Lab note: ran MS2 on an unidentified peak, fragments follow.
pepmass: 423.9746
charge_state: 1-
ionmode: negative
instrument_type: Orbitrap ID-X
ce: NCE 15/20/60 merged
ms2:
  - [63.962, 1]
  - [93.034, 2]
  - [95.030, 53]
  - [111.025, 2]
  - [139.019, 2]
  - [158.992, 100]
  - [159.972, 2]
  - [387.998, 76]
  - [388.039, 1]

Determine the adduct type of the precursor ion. [M+Cl]-. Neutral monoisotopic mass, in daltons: 389.0055. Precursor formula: C16H14Cl3FNO3S-. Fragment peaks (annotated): 387.998 C16H13Cl2FNO3S-, 158.992 C6H4FO2S-, 95.030 C6H4F-. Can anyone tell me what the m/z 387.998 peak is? C16H13Cl2FNO3S-. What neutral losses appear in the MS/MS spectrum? ClH (hydrogen chloride) to 387.998. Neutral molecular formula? C16H14Cl2FNO3S. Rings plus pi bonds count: 9. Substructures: amide; benzene ring; aryl fluoride; aryl chloride. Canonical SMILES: O=C(CCCS(=O)(=O)c1ccc(F)cc1)Nc1cccc(Cl)c1Cl.
